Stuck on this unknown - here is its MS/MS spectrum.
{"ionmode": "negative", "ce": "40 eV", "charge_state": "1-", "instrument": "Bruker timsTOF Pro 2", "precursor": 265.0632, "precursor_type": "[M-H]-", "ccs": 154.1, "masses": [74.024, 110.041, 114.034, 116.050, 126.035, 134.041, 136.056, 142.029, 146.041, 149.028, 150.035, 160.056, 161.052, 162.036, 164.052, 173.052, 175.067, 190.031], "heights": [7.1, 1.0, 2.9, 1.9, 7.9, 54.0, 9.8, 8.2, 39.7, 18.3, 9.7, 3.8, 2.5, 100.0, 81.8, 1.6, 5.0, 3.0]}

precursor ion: C12H10FN2O4-
formula: C12H11FN2O4
smiles: O=C(O)CNC(=O)C1CC(=O)Nc2cc(F)ccc21
